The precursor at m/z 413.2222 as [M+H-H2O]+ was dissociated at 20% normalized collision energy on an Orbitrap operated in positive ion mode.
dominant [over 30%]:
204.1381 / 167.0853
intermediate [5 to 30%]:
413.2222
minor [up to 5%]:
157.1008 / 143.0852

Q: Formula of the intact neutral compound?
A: C27H30N2O3
Q: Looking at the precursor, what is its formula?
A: C27H29N2O2+
Q: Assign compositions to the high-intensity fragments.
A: 204.1381 C13H18NO+, 167.0853 C13H11+, 157.1008 C12H13+, 143.0852 C11H11+
Q: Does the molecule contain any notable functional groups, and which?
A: alcohol, urea, benzene ring
Q: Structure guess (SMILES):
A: C1CC(C(O)(CNC(=O)NC(c2ccccc2)c2ccccc2)c2ccccc2)CCO1
